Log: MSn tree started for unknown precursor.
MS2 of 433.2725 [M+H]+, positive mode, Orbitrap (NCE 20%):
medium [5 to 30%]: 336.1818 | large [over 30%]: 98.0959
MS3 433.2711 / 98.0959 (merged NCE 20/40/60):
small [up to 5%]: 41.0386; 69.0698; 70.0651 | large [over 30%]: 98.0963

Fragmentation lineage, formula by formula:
C25H33N6O+, minus C19H21N5O gives C6H12N+
What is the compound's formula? C25H32N6O
Into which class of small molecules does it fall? Piperazines
What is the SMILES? CN1CCN(c2ccc(-n3cc(-c4ccncc4OCC4CCNCC4)cn3)cc2)CC1
Compound: MELK-8a
